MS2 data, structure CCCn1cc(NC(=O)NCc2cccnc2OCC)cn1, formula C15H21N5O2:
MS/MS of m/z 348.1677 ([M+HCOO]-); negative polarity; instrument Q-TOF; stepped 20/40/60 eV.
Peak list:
**intense [30-100%]** 302.1637
**moderate [5-30%]** 124.0870,148.0270,177.0668,256.1216
**faint [0-5%]** 148.0553,228.1241
Collision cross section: 194.4
